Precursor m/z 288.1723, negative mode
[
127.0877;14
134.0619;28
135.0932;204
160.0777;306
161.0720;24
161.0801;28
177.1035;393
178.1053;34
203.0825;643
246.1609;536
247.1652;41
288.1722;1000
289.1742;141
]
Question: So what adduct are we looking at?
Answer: [M-H]-
Question: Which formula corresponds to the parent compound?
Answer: C16H23N3O2
Question: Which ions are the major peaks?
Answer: 246.1609 C14H20N3O-, 203.0825 C11H11N2O2-, 177.1035 C10H13N2O-, 160.0777 C10H10NO-, 135.0932 C8H11N2-
Question: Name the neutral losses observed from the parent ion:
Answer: C2H2O (ketene) to 246.1609
Question: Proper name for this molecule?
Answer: N-[3-(1-{[(cyclobutylmethyl)carbamoyl]amino}ethyl)phenyl]acetamide
Question: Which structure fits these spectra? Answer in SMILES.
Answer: CC(=O)Nc1cccc(C(C)NC(=O)NCC2CCC2)c1
Question: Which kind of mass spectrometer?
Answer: Bruker timsTOF Pro 2
Question: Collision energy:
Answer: 20 eV
Question: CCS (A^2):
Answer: 171.5
